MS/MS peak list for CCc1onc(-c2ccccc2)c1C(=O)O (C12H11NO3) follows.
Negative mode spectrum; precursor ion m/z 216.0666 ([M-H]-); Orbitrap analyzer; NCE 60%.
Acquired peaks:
116.050[6] C8H6N- | 115.042[14] C8H5N- | 96.045[100] C5H6NO- | 69.034[6] | 65.998[10] C3NO-
55.018[5] | 41.003[6] | 40.019[14]
